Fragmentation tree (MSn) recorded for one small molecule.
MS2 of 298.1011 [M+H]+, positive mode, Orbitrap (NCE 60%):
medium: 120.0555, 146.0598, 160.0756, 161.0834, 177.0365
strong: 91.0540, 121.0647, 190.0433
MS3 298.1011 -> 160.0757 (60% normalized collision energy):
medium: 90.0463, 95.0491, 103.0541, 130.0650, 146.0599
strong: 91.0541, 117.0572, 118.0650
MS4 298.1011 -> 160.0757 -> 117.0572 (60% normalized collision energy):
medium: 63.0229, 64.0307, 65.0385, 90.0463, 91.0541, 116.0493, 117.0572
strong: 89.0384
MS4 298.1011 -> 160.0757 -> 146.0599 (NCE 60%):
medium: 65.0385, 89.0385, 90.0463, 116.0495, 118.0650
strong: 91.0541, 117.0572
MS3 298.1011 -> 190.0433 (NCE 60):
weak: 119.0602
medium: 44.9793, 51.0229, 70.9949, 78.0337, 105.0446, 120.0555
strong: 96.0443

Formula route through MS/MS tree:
C16H16N3OS+ -(C7H8O)-> C9H8N3S+
FORMULA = C16H15N3OS
SMILES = n1ccccc1Nc1nc(Cc2cccc(OC)c2)cs1
